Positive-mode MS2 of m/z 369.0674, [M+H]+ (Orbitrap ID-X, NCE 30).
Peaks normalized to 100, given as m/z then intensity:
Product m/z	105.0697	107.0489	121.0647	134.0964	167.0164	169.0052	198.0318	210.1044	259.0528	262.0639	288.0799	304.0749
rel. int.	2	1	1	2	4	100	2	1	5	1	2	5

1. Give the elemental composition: C16H17ClN2O4S
2. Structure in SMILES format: COc1ccc(Cl)cc1C(=O)NCCc1ccc(S(N)(=O)=O)cc1
